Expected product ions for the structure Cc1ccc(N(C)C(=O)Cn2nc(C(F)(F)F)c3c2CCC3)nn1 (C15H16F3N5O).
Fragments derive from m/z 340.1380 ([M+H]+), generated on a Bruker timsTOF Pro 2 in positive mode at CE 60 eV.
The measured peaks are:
136.0874/999 [C7H10N3+]
110.0725/167
109.0766/123 [C6H9N2+]
164.0824/110 [C8H10N3O+]
80.0502/86
95.0614/82
81.0580/79
108.0686/65
189.0642/55 [C8H8F3N2+]
82.0657/53
107.0610/52
93.0453/50
119.0609/42 [C7H7N2+]
169.0577/38 [C8H7F2N2+]
124.0874/29 [C6H10N3+]
129.0398/22
Collision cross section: 172.1
